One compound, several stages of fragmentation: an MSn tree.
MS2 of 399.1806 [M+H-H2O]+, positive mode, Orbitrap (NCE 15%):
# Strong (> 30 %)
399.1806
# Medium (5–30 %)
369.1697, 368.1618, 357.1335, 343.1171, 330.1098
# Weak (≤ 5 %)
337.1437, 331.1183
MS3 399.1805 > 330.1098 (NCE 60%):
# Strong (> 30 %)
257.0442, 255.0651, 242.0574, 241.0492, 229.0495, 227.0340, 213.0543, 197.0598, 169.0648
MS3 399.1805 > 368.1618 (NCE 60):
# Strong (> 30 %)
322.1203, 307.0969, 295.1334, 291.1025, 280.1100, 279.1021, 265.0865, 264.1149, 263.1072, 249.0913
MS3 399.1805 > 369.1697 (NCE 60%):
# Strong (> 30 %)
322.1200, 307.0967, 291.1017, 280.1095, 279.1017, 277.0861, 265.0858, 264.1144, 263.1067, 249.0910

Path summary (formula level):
C23H27O6+ -(C5H9)-> C18H18O6+
C23H27O6+ -(CH3O)-> C22H24O5+
C23H27O6+ -(CH2O)-> C22H25O5+
formula: C23H28O7
np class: Shikimates and Phenylpropanoids / Lignans
smiles: c12cc(OC)c(OC)c(OC)c1-c1c(cc3c(c1OC)OCO3)CC(C)C(C)(O)C2
name: Besigomsin
